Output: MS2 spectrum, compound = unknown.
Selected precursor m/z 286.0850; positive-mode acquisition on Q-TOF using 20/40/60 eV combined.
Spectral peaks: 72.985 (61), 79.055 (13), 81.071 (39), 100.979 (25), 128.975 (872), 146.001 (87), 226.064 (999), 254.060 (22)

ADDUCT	[M+H]+
FORMULA	C13H16ClNO4
SMILES	COC(=O)C1(NC(=O)c2ccc(Cl)o2)CCCCC1
